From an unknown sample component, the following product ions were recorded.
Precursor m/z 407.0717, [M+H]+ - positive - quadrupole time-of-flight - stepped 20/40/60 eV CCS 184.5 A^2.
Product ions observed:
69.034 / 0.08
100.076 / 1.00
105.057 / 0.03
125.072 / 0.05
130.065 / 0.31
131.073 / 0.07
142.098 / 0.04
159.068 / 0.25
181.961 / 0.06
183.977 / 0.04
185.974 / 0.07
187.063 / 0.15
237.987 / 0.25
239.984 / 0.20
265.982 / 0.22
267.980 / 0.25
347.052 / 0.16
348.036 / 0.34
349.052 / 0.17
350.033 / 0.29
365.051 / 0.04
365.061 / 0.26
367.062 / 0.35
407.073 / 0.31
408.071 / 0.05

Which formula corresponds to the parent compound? C17H19BrN4O3
Common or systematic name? N-(2-{5-[1-(2-bromophenyl)-2-oxopyrrolidin-3-yl]-1,2,4-oxadiazol-3-yl}propan-2-yl)acetamide
Tentative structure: CC(=O)NC(C)(C)c1noc(C2CCN(c3ccccc3Br)C2=O)n1
